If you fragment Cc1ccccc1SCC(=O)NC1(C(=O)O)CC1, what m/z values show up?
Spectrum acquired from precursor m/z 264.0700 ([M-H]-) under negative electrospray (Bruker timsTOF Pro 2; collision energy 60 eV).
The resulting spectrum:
100.041 51
123.027 100
123.033 13
CCS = 162.9
